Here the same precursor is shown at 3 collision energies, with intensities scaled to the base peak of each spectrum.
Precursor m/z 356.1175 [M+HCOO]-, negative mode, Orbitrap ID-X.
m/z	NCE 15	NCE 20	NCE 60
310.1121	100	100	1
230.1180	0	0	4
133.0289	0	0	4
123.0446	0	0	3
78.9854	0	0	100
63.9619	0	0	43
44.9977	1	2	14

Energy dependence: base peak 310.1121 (C15H20NO4S-) at low CE -> 78.9854 (CH3O2S-) at high CE.
{"fragments": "310.1121 C15H20NO4S-, 78.9854 CH3O2S-, 63.9619 O2S-", "formula": "C15H21NO4S", "smiles": "CS(=O)(=O)C1CCCN(C(=O)Cc2ccc(O)cc2)CC1"}
